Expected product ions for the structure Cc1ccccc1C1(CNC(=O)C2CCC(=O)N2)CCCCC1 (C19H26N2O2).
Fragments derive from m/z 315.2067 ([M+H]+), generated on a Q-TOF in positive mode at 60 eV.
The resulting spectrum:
+++ (>30%) | 105.070 [C8H9+]
++ (5-30%) | 77.040 [C6H5+]	79.055 [C6H7+]	84.045 [C4H6NO+]	103.055 [C8H7+]
+ (<5%) | 95.086 [C7H11+]
CCS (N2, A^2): 172.8
